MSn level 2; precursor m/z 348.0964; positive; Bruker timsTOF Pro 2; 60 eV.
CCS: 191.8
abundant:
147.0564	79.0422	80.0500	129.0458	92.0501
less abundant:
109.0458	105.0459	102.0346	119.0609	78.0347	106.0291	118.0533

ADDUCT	[M+H]+
NEUTRAL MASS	347.0882
FORMULA	C17H12F3N3O2
GROUPS	amide, benzene ring, pyridine, trifluoromethyl
SMILES	O=C(NC(c1ccccc1)C(F)(F)F)c1cc(-c2cccnc2)on1
